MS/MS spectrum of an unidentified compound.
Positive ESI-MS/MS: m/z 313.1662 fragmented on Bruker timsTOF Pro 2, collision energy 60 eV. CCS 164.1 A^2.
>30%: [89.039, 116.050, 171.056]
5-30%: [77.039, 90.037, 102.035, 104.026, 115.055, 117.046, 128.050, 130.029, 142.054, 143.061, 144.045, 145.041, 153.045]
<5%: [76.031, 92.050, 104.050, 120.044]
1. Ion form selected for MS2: [M+H]+
2. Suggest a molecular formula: C17H20N4O2
3. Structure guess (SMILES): CC(=O)N1CCC(NC(=O)c2ccccc2-n2cccn2)CC1
